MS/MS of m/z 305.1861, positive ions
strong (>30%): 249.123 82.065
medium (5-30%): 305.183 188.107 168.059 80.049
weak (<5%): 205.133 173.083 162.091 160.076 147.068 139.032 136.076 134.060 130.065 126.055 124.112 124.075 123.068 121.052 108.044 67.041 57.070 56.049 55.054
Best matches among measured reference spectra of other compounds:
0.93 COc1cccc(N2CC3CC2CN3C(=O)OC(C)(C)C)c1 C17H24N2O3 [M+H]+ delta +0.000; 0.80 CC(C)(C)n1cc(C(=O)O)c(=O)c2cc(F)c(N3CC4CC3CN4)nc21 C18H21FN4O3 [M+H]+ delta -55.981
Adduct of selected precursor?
[M+H]+
Neutral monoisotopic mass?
304.1787
Composition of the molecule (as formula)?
C17H24N2O3
Structure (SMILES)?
COc1ccccc1N1CC2CC1CN2C(=O)OC(C)(C)C
Which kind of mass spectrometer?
Orbitrap ID-X
CE:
stepped or merged NCE 15/20/30/60
